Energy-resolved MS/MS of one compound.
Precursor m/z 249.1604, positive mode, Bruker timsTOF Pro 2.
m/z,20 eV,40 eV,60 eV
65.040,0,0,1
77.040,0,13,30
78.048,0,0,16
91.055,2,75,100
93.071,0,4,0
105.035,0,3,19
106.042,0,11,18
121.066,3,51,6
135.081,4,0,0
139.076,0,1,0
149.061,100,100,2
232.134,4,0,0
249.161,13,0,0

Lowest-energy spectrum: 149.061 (C9H9O2+) on top. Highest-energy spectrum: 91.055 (C7H7+) on top.
Q: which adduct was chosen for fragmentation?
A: [M+H]+
Q: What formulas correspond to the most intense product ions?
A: 149.061 C9H9O2+; 121.066 C8H9O+; 106.042 C7H6O+; 105.035 C7H5O+; 91.055 C7H7+; 78.048 C6H6+; 77.040 C6H5+
Q: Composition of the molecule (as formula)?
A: C14H20N2O2
Q: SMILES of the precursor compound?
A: COc1cc(C(=O)N2CCC(N)CC2)ccc1C
